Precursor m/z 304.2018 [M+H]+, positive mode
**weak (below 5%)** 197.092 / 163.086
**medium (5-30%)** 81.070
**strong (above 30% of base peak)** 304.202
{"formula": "C17H25N3O2", "groups": "amide, pyrazole", "smiles": "CCn1nc2c(c1C(=O)NCC=CC1CC1)CC(C)OC2C", "instrument": "Orbitrap ID-X", "collision_energy": "NCE 20%"}
